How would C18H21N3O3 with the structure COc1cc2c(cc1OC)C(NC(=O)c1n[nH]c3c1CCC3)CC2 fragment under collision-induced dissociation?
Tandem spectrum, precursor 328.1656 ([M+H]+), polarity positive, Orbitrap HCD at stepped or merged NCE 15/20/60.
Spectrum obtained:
91.054, 3; 103.054, 2; 115.054, 2; 117.070, 5; 121.065, 8; 131.049, 4;
145.065, 2; 146.072, 30; 147.080, 3; 152.081, 20; 153.066, 11; 162.067, 4;
177.091, 100
